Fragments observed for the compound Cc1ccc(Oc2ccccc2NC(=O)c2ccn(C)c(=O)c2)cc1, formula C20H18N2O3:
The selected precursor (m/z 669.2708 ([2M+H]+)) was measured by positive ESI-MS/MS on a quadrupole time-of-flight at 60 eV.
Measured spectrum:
335.1396:50[C20H19N2O3+] 317.1274:4[C20H17N2O2+] 136.0400:100[C7H6NO2+] 108.0443:12[C6H6NO+] 80.0499:6[C5H6N+]
Ion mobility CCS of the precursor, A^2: 249.2
